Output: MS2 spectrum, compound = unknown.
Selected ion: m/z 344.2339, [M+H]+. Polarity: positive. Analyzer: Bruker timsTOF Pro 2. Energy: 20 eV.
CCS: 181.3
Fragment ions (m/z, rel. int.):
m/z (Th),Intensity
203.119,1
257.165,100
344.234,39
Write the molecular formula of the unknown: C20H29N3O2. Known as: 3-[4-(morpholin-4-yl)azepan-1-yl]-1-phenylpyrrolidin-2-one. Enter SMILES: O=C1C(N2CCCC(N3CCOCC3)CC2)CCN1c1ccccc1.
